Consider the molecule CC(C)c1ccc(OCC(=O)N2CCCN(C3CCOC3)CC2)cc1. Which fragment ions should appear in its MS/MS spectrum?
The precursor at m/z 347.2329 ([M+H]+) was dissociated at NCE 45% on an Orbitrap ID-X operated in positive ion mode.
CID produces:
<pre>
* 234.1489 ... 1.00
* 149.0958 ... 0.74
* 100.0753 ... 0.72
* 99.0675 ... 0.52
* 171.1490 ... 0.44
* 126.0909 ... 0.42
* 58.0648 ... 0.40
* 248.0946 ... 0.31
* 347.2334 ... 0.28
* 114.0910 ... 0.24
* 169.1334 ... 0.22
* 71.0488 ... 0.19
* 304.1915 ... 0.17
* 72.0805 ... 0.17
* 128.1066 ... 0.15
* 205.0523 ... 0.14
* 84.0803 ... 0.14
* 246.1491 ... 0.14
</pre>
